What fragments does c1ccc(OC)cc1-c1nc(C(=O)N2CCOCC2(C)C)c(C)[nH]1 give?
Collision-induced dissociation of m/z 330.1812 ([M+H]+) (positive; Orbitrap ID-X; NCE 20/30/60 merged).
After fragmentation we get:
strong (>30%): 258.1237 [C14H16N3O2+] 233.0922 160.0755 214.0974 [C12H12N3O+]
medium (5-30%): 330.1810 [C18H24N3O3+] 215.0815 [C12H11N2O2+] 218.0685 199.0739 [C11H9N3O+] 174.0549 116.1068 [C6H14NO+] 146.0598 134.0599 171.0788 [C10H9N3+] 133.0647 187.0864 [C11H11N2O+]
weak (<5%): 190.0733 [C10H10N2O2+]
